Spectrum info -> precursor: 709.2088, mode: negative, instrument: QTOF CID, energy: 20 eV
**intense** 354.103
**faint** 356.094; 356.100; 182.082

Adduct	[2M-H]-
Formula	C16H21NO6S
Smiles	COc1ccc(S(=O)(=O)CC(C)C(=O)N2CCCC2C(=O)O)cc1
